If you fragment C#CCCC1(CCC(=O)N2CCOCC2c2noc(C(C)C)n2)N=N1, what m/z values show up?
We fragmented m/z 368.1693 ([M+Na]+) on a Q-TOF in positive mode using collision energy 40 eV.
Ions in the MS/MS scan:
strong (>30%): 86.060 133.077
medium (5-30%): 77.039 91.054 177.046 205.041 205.047
weak (<5%): 68.049 79.055 145.073 177.049
